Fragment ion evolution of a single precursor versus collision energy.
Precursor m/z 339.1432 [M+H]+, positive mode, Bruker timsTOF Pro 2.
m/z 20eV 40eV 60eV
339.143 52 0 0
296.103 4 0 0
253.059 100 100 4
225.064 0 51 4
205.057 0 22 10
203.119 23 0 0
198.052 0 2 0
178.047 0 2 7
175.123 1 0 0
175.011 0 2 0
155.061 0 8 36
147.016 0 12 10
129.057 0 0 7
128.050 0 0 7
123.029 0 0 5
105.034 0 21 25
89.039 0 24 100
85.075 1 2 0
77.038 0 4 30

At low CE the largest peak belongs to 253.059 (C12H8F3N2O+); by high CE, 89.039 (C7H5+) is largest.
Q: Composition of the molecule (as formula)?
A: C16H17F3N4O
Q: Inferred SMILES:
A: O=C(c1ccc(Cn2ccc(C(F)(F)F)n2)cc1)N1CCNCC1
